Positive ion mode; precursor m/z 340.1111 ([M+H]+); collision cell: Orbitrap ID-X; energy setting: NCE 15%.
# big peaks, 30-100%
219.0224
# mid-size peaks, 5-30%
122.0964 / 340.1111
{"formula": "C18H17N3O2S", "precursor_ion": "C18H18N3O2S+", "rdbe": "12", "groups": "amide, thioether, benzene ring, pyrimidine", "smiles": "Cc1cccc(C)c1NC(=O)CSc1nc(=O)c2ccccc2[nH]1"}
